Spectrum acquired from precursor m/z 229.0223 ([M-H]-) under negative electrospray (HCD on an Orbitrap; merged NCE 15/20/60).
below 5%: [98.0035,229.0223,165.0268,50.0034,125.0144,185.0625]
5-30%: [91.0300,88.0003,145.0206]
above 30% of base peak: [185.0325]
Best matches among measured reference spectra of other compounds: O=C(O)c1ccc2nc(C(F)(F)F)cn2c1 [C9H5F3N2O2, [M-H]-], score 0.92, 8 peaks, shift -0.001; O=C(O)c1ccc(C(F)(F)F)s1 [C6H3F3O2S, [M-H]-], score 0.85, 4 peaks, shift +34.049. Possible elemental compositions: C7H10N4OS2 (-0.1 ppm), C8H16Cl2OS (-1.4 ppm), C6H12ClFN2O2S (+1.6 ppm), C9H5F3N2O2 (-3.2 ppm); 9 CHNOPSFCl formulas within 5 ppm. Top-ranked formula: C9H5F3N2O2. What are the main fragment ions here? 185.0325 C8H4F3N2-; 145.0206 C8H2FN2-; 98.0035 C7N-. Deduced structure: c1ccc2nc(C(F)(F)F)c(C(=O)O)n2c1.
